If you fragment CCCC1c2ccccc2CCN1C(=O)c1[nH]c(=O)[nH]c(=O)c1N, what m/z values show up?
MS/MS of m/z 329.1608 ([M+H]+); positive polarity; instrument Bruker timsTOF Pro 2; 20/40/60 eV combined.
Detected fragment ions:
117.071 / 100 C9H9+; 159.118 / 30 C12H15+; 176.144 / 26 C12H18N+; 329.161 / 26 C17H21N4O3+; 126.031 / 21 C4H4N3O2+; 115.055 / 20 C9H7+; 154.026 / 19 C5H4N3O3+; 91.055 / 10 C7H7+; 312.135 / 9 C17H18N3O3+; 181.036 / 7 C6H5N4O3+; 134.097 / 5 C9H12N+; 105.070 / 5 C8H9+
CCS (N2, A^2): 175.9
